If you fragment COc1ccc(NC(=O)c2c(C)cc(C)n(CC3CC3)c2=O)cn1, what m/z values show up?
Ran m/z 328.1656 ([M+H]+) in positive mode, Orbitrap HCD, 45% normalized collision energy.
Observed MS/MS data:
| m/z | rel. int. | ion |
|---|---|---|
| 55.0540 | 2 | C4H7+ |
| 125.0705 | 16 | C6H9N2O+ |
| 150.0545 | 100 | C8H8NO2+ |
| 151.0498 | 4 | C7H7N2O2+ |
| 168.0651 | 16 |  |
| 204.1016 | 33 | C12H14NO2+ |
| 274.1187 | 4 | C14H16N3O3+ |
| 328.1642 | 4 | C18H22N3O3+ |
